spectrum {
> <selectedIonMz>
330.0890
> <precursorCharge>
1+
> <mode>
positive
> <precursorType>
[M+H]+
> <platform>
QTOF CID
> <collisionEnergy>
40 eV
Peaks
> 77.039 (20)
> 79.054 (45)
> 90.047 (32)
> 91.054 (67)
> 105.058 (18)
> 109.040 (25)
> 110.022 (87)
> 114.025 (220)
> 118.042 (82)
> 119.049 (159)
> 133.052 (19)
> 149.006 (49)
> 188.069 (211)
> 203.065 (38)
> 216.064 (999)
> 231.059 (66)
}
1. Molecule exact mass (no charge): 329.0810
2. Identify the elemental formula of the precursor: C14H15F3N3OS+
3. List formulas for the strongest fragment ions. 216.064 C10H9F3NO+, 188.069 C9H9F3N+, 119.049 C8H7O+
4. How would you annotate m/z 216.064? C10H9F3NO+
5. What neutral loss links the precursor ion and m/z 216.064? C4H6N2S
6. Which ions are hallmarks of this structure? 91.054 = benzyl/tropylium, 77.039 = phenyl
7. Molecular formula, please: C14H14F3N3OS
8. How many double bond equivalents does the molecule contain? 8
9. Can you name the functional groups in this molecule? amide, thioether, benzene ring, imidazole, trifluoromethyl
10. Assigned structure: Cn1ccnc1SCc1cccc(C(=O)NCC(F)(F)F)c1
